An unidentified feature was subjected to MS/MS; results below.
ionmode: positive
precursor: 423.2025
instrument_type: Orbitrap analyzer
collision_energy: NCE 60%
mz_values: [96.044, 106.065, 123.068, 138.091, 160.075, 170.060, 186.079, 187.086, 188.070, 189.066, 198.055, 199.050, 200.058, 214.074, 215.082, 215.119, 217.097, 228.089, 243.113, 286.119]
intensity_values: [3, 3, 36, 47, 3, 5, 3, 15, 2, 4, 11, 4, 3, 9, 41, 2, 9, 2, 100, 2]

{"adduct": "[M+H]+", "precursor_ion": "C23H27N4O4+", "formula": "C23H26N4O4", "smiles": "n1c(-c2ccc(OCC)cc2)ccc(=O)n1CCNC(=O)Nc1cc(C)ccc1OC"}
